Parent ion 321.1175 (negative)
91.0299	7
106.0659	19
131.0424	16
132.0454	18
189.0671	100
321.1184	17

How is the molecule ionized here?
[M-H]-
Give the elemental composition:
C15H16F2N4O2
Structure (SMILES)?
CNC(=O)c1ccc(C)c(NC(=O)c2cn(C)nc2C(F)F)c1
Instrument:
Orbitrap ID-X
CE:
30% (normalized)
